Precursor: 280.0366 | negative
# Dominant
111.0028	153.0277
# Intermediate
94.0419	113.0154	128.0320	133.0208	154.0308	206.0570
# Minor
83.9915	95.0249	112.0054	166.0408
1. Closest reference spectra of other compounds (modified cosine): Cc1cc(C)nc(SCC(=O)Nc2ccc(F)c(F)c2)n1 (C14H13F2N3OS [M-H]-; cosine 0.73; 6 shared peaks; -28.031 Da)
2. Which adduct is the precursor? [M-H]-
3. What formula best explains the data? C12H9F2N3OS
4. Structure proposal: O=C(CSc1ncccn1)Nc1ccc(F)c(F)c1
5. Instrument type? Bruker timsTOF Pro 2
6. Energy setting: 60 eV
7. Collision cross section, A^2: 161.5
